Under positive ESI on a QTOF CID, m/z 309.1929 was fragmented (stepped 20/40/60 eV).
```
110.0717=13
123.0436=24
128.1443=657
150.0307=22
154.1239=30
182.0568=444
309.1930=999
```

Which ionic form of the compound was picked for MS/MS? [M+H]+
Candidate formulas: C15H24N4O3 (+2.5 ppm), C13H26F2N4S (+3.2 ppm), C10H25ClN8O (+5.3 ppm); 14 CHNOPSFCl formulas within 10 ppm
Which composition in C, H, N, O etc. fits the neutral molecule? C15H24N4O3
Anyone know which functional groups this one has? ester; methoxy; urea; piperidine; pyrazole
Which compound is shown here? methyl 1-methyl-3-{[4-(propan-2-yl)piperidine-1-carbonyl]amino}-1H-pyrazole-5-carboxylate
Annotation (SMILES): COC(=O)c1cc(NC(=O)N2CCC(C(C)C)CC2)nn1C
